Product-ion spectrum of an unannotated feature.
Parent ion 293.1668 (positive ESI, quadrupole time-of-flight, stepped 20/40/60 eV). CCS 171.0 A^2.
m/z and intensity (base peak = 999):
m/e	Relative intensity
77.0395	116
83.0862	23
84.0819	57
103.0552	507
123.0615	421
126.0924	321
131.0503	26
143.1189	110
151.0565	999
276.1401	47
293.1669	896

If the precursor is [M+H]+, then M = 293.1668 - 1.0073 = 292.1595 Da.
Searched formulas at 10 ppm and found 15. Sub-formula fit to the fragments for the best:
C16H21FN2O2 +2.8 ppm, 100%
C16H24N2OS -4.8 ppm, 44%
C11H22ClFN6 +5.7 ppm, 44%
C19H20N2O +6.7 ppm, 84%
C9H18F2N8O +8.1 ppm, 42%
Note: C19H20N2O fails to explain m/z 123.0615, but C16H21FN2O2 accounts for it as C8H8F+.
best_formula=C16H21FN2O2 ppm_error=+2.8 rdbe=7
Peak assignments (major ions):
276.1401 C16H19FNO2+, loss of ammonia (H3N)
151.0565 C9H8FO+, loss of C7H14N2O
143.1189 C7H15N2O+, loss of C9H7FO
126.0924 C7H12NO+, loss of C9H10FNO
123.0615 C8H8F+, loss of C8H14N2O2
84.0819 C5H10N+, loss of C11H12FNO2
Give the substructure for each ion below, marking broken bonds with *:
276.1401 *C1CCC(CC(=O)NC2CCOc3c(F)cccc32)C1
151.0565 *C1CCOc2c(F)cccc21
143.1189 *NC(=O)CC1CCC(N)C1
126.0924 *C(=O)CC1CCC(N)C1
Formula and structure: C16H21FN2O2; NC1CCC(CC(=O)NC2CCOc3c(F)cccc32)C1
